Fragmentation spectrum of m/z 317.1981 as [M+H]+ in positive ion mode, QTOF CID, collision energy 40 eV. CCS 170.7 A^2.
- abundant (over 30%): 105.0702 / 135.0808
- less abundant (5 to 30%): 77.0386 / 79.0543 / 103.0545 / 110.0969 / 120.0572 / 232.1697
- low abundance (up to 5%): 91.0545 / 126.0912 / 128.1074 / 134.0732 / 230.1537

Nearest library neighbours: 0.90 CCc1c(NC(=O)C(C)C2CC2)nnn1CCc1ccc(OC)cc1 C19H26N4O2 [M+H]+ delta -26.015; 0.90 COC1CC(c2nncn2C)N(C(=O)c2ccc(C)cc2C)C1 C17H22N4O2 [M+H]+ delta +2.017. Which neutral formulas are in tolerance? C12H27F3N4S (-0.1 ppm), C10H24N10S (+0.7 ppm), C17H24N4O2 (+2.8 ppm), C16H29ClN2O2 (-2.9 ppm); 19 CHNOPSFCl formulas within 10 ppm. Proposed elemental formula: C17H24N4O2. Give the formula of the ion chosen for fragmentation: C17H25N4O2+. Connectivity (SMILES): c1cc(OC)ccc1CCN1CCCC(O)(Cn2ccnn2)C1.
